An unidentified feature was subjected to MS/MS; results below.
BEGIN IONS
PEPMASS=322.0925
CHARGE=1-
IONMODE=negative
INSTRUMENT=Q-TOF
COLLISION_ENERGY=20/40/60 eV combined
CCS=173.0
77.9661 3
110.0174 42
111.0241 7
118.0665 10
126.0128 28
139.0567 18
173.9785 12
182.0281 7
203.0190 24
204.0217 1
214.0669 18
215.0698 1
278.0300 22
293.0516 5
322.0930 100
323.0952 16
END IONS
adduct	[M-H]-
neutral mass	323.0991
precursor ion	C16H17FNO3S-
fragments	293.0516 C14H12FNO3S-; 278.0300 C13H9FNO3S-; 203.0190 C8H8FO3S-; 182.0281 C8H8NO2S-; 139.0567 C8H8FO-; 118.0665 C8H8N-; 110.0174 C6H3FO-
formula	C16H18FNO3S
rdbe	8
groups	sulfonamide, benzene ring, aryl fluoride
smiles	S(=O)(=O)(NC(C)c1ccccc1)c1ccc(F)c(OCC)c1
name	3-ethoxy-4-fluoro-N-(1-phenylethyl)benzene-1-sulfonamide
